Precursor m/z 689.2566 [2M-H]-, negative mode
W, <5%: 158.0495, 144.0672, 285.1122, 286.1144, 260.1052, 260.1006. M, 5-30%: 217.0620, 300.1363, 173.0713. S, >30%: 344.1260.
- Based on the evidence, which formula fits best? C17H19N3O5
- Suggested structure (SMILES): COc1ccc(-c2n[nH]cc2C(=O)N2CCOC(CC(=O)O)C2)cc1
- Identify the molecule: 2-{4-[3-(4-methoxyphenyl)-1H-pyrazole-4-carbonyl]morpholin-2-yl}acetic acid
- Which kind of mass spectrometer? Bruker timsTOF Pro 2
- Energy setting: stepped 20/40/60 eV
- CCS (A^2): 258.3
